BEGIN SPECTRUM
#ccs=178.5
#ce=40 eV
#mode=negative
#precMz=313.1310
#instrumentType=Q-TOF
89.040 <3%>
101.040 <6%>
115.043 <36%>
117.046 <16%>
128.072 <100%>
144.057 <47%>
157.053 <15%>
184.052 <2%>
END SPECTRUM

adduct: [M-H]-
neutral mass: 314.1379
precursor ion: C16H17N4O3-
fragments: 144.057 C8H6N3-, 128.072 C6H10NO2-, 115.043 C8H5N-
formula: C16H18N4O3
rdbe: 10
groups: carboxylic acid, amide, benzene ring, pyrrolidine
smiles: CC1(C(=O)O)CCCN1C(=O)Cn1cc(-c2ccccc2)nn1
name: 2-methyl-1-[2-(4-phenyl-1H-1,2,3-triazol-1-yl)acetyl]pyrrolidine-2-carboxylic acid
